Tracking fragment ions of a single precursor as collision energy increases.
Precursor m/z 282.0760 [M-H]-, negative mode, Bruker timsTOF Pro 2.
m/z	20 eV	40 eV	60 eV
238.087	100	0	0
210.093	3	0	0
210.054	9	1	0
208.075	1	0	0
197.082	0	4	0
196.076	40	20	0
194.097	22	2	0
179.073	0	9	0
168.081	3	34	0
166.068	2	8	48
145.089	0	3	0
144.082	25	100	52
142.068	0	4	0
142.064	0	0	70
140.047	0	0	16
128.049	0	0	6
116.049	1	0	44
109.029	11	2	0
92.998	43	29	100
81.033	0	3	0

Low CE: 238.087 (C15H12NO2-) most intense. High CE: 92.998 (C5HO2-) most intense.
- Fragment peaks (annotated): 238.087 C15H12NO2-, 196.076 C13H10NO-, 194.097 C14H12N-, 168.081 C12H10N-, 166.068 C12H8N-, 144.082 C10H10N-, 92.998 C5HO2-
- Identify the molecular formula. C16H13NO4
- Can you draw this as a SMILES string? O=C(O)c1ccc(C(=O)N2CC3(CC3)c3ccccc32)o1
